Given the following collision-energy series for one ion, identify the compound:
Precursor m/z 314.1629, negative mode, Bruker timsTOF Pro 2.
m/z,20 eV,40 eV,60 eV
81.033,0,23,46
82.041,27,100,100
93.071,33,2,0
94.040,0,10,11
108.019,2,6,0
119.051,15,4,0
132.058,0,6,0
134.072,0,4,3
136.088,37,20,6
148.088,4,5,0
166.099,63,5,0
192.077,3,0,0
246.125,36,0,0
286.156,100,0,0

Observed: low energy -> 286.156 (C16H20N3O2-) base peak; high energy -> 82.041 (C3H4N3-) base peak.
Which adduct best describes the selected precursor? [M-H]-. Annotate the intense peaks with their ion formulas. 286.156 C16H20N3O2-, 246.125 C13H16N3O2-, 166.099 C8H12N3O-, 136.088 C7H10N3-, 119.051 C8H7O-, 94.040 C4H4N3-, 93.071 C7H9-, 82.041 C3H4N3-. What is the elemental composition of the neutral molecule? C16H21N5O2. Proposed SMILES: C#CCCC1(CCC(=O)Nc2ccnn2CC2CCOC2)N=N1.
